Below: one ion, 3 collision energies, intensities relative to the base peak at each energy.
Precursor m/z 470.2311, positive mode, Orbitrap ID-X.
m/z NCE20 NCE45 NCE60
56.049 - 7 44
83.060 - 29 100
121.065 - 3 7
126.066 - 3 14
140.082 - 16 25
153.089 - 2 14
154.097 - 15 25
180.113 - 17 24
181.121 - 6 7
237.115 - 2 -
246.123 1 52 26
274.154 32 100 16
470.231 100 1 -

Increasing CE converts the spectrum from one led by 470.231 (C25H33ClN5O2+) to one led by 83.060 (C4H7N2+).
Adduct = [M+H]+
Fragments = 274.154 C15H20N3O2+, 246.123 C13H16N3O2+, 180.113 C9H14N3O+, 154.097 C7H12N3O+, 140.082 C6H10N3O+, 126.066 C5H8N3O+, 83.060 C4H7N2+, 56.049 C3H6N+
Formula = C25H32ClN5O2
Smiles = CCc1nn(CCCN2CCN(c3cccc(Cl)c3)CC2)c(=O)n1CCOc1ccccc1
Name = nefazodone
